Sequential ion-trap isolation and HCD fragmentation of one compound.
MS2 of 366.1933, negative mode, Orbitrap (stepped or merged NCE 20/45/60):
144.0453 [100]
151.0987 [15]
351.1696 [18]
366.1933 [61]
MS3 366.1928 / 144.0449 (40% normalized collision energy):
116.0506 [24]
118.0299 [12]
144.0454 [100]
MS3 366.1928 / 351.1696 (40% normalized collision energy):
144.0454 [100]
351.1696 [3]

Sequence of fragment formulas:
C20H24N5O2-, minus C11H18N4O gives C9H6NO-
C20H24N5O2-, minus CH3 gives C19H21N5O2-
{"adduct": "[M-H]-", "formula": "C20H25N5O2", "smiles": "CCn1cnnc1C1CCN(C(=O)Cc2c[nH]c3ccc(OC)cc23)CC1"}
